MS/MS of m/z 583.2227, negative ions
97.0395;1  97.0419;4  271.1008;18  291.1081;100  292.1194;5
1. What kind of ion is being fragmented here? [2M-H]-
2. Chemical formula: C11H15F3N4O2
3. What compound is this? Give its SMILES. Cn1cc(C(=O)NC2CCN(CC(F)(F)F)C2)[nH]c1=O
4. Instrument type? Bruker timsTOF Pro 2
5. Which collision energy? 40 eV
6. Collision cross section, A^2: 232.1
